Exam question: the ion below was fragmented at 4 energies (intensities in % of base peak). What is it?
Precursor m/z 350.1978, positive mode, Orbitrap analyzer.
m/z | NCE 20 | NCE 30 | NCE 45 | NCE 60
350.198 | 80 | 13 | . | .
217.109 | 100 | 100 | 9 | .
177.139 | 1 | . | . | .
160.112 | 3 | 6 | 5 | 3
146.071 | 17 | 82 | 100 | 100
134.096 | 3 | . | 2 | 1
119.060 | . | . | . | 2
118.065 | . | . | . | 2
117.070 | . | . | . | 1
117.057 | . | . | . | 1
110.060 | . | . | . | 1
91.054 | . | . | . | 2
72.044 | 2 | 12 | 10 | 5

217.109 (C11H13N4O+) rules the low-energy spectrum, and 146.071 (C8H8N3+) rules the high-energy one.
{"adduct": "[M+H]+", "formula": "C20H23N5O", "smiles": "Cc1cnc2c(cnn2CC(=O)NCCN2CCc3ccccc3C2)c1"}
